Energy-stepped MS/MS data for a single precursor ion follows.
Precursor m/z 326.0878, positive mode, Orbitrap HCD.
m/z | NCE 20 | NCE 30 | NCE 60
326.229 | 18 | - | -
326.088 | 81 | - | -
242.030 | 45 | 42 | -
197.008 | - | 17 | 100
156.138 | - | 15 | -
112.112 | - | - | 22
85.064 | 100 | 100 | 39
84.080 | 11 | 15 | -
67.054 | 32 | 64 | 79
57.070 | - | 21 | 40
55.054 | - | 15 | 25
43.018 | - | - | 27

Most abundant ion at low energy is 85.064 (C5H9O+); at high energy it is 197.008 (C6H5ClF3N2+).
ADDUCT: [M+H]+
FORMULA: C12H15ClF3N3O2
SMILES: Cc1c(Cl)c(C(F)(F)F)nn1CC(=O)NCC1CCCO1
